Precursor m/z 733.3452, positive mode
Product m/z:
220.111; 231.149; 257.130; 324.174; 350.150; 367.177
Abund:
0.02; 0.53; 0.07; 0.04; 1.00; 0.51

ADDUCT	[2M+H]+
FORMULA	C20H22N4O3
SMILES	COc1ccc2[nH]cc(C3CCN(C(=O)c4cc(C(N)=O)c[nH]4)CC3)c2c1
INSTRUMENT	Bruker timsTOF Pro 2
COLLISION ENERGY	40 eV
CCS	258.4
